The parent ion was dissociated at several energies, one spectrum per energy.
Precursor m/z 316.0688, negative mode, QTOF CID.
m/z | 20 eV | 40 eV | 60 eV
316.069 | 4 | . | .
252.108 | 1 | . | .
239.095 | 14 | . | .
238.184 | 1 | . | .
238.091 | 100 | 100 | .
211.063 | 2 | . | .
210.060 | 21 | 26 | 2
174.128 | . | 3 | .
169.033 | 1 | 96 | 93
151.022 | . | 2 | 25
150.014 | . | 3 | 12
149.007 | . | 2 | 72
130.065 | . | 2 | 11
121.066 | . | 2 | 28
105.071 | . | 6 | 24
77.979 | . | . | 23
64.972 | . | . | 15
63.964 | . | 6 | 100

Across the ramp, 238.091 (C12H16NO2S-) is the base peak at the low end and 63.964 (O2S-) at the high end.
Adduct: [M-H]-
Fragments: 238.091 C12H16NO2S-, 210.060 C10H12NO2S-, 169.033 C8H9O2S-, 151.022 C8H7OS-, 150.014 C8H6OS-, 149.007 C8H5OS-, 105.071 C8H9-, 77.979 CH2O2S-
Formula: C13H19NO4S2
Smiles: CCc1ccccc1S(=O)(=O)NC1CS(=O)(=O)C1(C)C
